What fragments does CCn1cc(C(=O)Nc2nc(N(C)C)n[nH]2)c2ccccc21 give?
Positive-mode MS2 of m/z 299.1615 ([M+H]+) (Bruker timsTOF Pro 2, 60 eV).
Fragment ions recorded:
#peak_mz | Rel. Int.
89.0390 | 252
115.0547 | 33
116.0497 | 999
117.0588 | 111
127.0545 | 31
128.0515 | 35
129.0576 | 214
143.0732 | 80
144.0447 | 906
144.0811 | 69
157.0526 | 86
172.0760 | 277
